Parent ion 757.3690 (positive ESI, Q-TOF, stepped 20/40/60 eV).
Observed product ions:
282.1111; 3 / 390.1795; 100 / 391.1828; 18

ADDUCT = [2M+Na]+
NEUTRAL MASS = 367.1896
FORMULA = C21H25N3O3
FRAGMENTS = 390.1795 C21H25N3NaO3+; 282.1111 C15H17NNaO3+
SMILES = COC(C(=O)N1CCCC(C(=O)Nc2cccc(C)n2)C1)c1ccccc1
NAME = 1-(2-methoxy-2-phenylacetyl)-N-(6-methylpyridin-2-yl)piperidine-3-carboxamide
